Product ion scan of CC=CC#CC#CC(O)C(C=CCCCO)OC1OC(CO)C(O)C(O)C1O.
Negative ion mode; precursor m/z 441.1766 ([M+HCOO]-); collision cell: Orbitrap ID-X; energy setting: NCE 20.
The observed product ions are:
[215.107, 47]
[185.096, 100]
[179.055, 36]
[159.081, 56]
[143.070, 57]
[89.024, 52]
[59.013, 28]
[44.998, 45]
